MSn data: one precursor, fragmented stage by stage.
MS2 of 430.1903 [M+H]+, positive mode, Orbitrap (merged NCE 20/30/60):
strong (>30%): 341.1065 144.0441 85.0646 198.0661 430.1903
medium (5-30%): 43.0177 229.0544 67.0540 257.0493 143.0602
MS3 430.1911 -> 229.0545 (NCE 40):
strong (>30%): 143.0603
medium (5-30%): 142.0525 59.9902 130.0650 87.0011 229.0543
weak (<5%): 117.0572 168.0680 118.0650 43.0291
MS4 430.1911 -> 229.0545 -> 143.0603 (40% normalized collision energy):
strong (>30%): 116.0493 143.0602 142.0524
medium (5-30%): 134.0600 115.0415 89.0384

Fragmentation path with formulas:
C21H28N5O3S+ -(C10H19NO3)-> C11H9N4S+
- Which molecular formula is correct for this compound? C21H27N5O3S
- 2D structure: COCCCNC(=O)CSc1nnc(-c2c[nH]c3ccccc23)n1CC1CCCO1
